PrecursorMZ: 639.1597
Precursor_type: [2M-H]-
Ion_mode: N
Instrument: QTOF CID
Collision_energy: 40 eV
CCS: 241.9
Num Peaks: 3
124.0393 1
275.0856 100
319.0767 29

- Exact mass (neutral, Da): 320.0831
- Composition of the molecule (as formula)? C15H16N2O4S
- Give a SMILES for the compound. Cc1nc2c(s1)C(N(C)C(=O)c1cc(C(=O)O)co1)CCC2
